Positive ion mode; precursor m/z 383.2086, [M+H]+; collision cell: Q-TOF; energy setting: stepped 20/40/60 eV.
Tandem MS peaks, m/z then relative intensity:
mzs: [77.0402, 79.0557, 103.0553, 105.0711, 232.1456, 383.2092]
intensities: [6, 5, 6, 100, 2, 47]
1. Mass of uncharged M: 382.2005
2. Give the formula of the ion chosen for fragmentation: C21H27N4O3+
3. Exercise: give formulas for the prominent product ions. 105.0711 C8H9+, 103.0553 C8H7+, 77.0402 C6H5+
4. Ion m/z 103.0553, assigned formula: C8H7+
5. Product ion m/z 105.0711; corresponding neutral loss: C13H18N4O3
6. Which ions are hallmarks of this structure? 77.0402 = phenyl
7. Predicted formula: C21H26N4O3
8. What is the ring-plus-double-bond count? 11
9. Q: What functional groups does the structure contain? tertiary amine; benzene ring; morpholine
10. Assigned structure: Cc1ccccc1CN1CCOC(c2noc(C(C)c3c(C)noc3C)n2)C1
